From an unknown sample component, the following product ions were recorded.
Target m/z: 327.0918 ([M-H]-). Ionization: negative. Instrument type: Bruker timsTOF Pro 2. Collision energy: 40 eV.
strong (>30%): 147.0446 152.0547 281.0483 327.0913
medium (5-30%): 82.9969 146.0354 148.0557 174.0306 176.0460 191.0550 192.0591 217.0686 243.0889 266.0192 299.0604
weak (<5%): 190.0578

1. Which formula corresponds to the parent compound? C16H16N4O2S
2. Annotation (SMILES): Oc1c(C(=O)N2CCCC2c2cccs2)cnc2c1cnn2C
